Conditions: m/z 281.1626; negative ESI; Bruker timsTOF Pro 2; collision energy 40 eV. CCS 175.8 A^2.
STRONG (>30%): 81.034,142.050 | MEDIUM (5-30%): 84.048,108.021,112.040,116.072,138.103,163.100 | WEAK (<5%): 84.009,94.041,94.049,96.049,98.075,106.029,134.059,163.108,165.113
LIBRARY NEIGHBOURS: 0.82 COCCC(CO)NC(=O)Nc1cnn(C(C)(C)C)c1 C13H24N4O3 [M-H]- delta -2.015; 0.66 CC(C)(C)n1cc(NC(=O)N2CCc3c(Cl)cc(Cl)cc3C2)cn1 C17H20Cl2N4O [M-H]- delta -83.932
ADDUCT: [M-H]-
CANDIDATE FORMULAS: C13H22N4O3 (+2.4 ppm), C11H24F2N4S (+3.2 ppm), C11H27N2O4P (-3.4 ppm), C13H25ClF2N2 (+8.7 ppm); 11 CHNOPSFCl formulas within 10 ppm
FORMULA: C13H22N4O3
SMILES: CC(C)(C)n1cc(NC(=O)NC2(CO)CCOC2)cn1
